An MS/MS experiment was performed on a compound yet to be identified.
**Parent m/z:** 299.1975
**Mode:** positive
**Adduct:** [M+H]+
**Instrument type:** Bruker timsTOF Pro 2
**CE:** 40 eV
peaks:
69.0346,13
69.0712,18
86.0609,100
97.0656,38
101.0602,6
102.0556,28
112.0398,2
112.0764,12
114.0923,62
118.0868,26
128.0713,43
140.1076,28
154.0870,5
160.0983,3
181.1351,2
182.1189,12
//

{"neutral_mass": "298.1893", "precursor_ion": "C15H27N2O4+", "fragments": "128.0713 C6H10NO2+, 114.0923 C6H12NO+, 86.0609 C4H8NO+", "formula": "C15H26N2O4", "rdbe": "4", "groups": "ester; amide; methoxy", "smiles": "COC(=O)CC(C)NC(=O)CC(C)NC(=O)C1CCCC1"}
